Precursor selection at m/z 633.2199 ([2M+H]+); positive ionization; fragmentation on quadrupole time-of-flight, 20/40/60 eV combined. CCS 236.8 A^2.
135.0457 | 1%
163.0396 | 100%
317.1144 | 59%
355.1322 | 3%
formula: C16H16N2O5
smiles: COC(=O)c1ccc(C(=O)N(C2CC2)C2CC(=O)NC2=O)cc1
